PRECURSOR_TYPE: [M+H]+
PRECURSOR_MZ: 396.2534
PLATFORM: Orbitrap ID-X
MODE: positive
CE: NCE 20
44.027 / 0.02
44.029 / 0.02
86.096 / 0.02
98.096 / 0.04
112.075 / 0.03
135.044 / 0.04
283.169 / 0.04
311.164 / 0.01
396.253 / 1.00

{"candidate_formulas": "C25H33NO3 (+0.2 ppm), C17H37N3O5S (+1.9 ppm), C20H42ClNS2 (+3.6 ppm); 17 CHNOPSFCl formulas within 5 ppm", "formula": "C25H33NO3", "np_class": "Alkaloids; Lysine alkaloids", "smiles": "O=C(C=CC=CCCCCCCC=Cc1ccc2c(c1)OCO2)N1CCCCC1", "name": "Piperchabamide c", "reported_from": "Piper retrofractum, Piper longum"}
